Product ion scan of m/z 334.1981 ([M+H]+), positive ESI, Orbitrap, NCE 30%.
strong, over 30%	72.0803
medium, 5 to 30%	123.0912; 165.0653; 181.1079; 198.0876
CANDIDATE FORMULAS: C12H27ClF3N5 (+0.3 ppm), C15H23N7O2 (-1.5 ppm), C10H26F3N7S (-4.3 ppm); 11 CHNOPSFCl formulas within 5 ppm
FORMULA: C15H23N7O2
SMILES: Cc1nc(C2CCN(C(=O)Nc3cnn(CCN(C)C)c3)C2)no1
